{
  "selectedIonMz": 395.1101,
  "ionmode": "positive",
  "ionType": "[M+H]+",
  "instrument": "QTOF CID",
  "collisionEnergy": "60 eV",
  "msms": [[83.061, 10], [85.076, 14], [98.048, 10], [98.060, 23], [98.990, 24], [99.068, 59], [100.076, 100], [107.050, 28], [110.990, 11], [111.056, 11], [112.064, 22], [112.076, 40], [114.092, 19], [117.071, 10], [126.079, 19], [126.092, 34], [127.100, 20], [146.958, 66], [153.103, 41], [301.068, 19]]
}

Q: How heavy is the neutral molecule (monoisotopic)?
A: 394.1021
Q: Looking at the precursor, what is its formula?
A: C18H23N2O4S2+
Q: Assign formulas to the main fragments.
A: 153.103 C8H13N2O+; 146.958 C4H3O2S2+; 112.076 C6H10NO+; 100.076 C5H10NO+; 99.068 C5H9NO+
Q: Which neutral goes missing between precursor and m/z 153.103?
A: C10H10O3S2
Q: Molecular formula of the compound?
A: C18H22N2O4S2
Q: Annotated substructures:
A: amide, sulfonamide, benzene ring, piperazine, thiophene
Q: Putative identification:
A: 4-phenoxy-1-[4-(thiophene-2-sulfonyl)piperazin-1-yl]butan-1-one
Q: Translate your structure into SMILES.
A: c1ccccc1OCCCC(=O)N1CCN(S(=O)(=O)c2cccs2)CC1
